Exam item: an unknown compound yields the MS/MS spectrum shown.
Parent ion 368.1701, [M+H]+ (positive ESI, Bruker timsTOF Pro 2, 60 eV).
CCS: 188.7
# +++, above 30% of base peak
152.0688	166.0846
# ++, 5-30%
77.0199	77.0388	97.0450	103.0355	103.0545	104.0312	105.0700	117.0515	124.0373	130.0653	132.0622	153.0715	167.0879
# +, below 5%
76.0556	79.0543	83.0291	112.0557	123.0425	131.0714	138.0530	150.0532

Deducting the [M+H]+ adduct from the precursor gives 368.1701 - 1.0073 = 367.1628 Da.
Candidate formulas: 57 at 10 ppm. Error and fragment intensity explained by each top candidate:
C14H21F4N5O2 -0.9 ppm, 96%
C15H25F3N3O2P -2.2 ppm, 96%
C17H20F3N5O +2.3 ppm, 99%
Formula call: C17H20F3N5O | +2.3 ppm | RDBE 9
Diagnostic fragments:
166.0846 C7H11F3N+, loss of C10H10N4O
152.0688 C6H9F3N+, loss of C11H12N4O
124.0373 C4H5F3N+, loss of C13H16N4O
105.0700 C8H9+, loss of C9H12F3N5O
103.0355 C5H5F2+, loss of C12H16FN5O
97.0450 C6H6F+, loss of C11H15F2N5O
77.0199 C3H3F2+, loss of C14H18FN5O
Verdict: Cc1ccc(Cc2nnn(CC(=O)N3CCCC(C(F)(F)F)C3)n2)cc1 (formula C17H20F3N5O).
